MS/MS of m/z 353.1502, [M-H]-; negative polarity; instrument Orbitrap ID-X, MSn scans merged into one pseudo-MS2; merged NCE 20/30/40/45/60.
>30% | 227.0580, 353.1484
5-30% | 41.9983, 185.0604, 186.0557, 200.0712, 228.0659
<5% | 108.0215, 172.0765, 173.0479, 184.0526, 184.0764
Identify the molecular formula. C20H22N2O4. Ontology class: Benzene and substituted derivatives / Biphenyls and derivatives. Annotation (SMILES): NC(=O)c1cccc(-c2cc(OC(=O)NC3CCCCC3)ccc2O)c1.
